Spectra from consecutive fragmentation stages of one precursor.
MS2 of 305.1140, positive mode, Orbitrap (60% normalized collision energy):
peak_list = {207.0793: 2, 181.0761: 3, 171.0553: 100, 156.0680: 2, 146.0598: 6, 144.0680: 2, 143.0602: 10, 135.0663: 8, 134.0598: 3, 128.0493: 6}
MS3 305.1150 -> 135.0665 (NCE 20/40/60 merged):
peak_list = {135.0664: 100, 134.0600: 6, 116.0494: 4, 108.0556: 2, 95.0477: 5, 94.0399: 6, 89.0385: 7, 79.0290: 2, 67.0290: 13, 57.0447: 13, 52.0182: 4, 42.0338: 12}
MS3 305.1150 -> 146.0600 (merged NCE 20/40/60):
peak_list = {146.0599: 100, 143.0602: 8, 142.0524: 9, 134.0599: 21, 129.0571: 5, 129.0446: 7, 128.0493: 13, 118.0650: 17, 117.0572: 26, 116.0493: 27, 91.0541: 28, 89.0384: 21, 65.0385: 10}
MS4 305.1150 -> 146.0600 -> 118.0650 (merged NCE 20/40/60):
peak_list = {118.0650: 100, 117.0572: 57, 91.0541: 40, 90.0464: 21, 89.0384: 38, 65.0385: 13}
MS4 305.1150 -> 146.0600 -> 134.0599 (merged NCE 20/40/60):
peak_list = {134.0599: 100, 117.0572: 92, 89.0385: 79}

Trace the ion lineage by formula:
C16H13N6O+ -(C10H6N2O)-> C6H7N4+
adduct: [M+H]+
formula: C16H12N6O
smiles: n12nc(C(=O)Nc3cccc4ncccc34)ccc1nnc2C
